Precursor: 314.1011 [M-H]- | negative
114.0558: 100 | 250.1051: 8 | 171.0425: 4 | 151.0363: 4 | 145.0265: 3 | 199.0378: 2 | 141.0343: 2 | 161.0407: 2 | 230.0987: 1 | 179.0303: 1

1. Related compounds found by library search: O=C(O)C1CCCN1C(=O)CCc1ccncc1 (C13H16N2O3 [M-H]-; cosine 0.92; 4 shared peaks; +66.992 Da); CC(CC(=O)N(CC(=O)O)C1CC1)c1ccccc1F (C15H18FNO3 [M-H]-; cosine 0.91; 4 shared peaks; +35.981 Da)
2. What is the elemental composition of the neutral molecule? C15H16F3NO3
3. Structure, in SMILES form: O=C(O)C1CCCN1C(=O)CCc1ccc(C(F)(F)F)cc1
4. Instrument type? Bruker timsTOF Pro 2
5. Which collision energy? 40 eV
6. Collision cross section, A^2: 242.5
